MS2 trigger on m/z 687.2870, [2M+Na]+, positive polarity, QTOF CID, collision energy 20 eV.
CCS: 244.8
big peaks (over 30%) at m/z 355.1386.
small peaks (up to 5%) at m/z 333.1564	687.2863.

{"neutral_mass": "332.1485", "formula": "C16H20N4O4"}
